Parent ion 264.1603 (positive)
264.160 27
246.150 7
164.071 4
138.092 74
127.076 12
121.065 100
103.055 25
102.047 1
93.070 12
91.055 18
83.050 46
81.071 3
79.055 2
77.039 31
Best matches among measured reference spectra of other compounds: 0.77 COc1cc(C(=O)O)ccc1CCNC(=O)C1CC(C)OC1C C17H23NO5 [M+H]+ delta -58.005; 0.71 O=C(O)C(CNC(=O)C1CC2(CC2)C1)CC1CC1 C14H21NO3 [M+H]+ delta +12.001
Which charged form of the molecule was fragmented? [M+H]+
How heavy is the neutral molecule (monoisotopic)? 263.1521
Formula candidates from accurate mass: C8H21N7OS (+0.7 ppm), C15H21NO3 (+3.3 ppm), C13H18FN5 (-6.1 ppm), C10H22ClN5O (+6.6 ppm), C12H25NO3S (-9.5 ppm); 9 CHNOPSFCl formulas within 10 ppm
Which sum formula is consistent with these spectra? C15H21NO3
Report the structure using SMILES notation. O=C(CC1CCOCC1)NCCc1cccc(O)c1
Instrument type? Bruker timsTOF Pro 2
Energy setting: stepped 20/40/60 eV
Collision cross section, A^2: 161.5
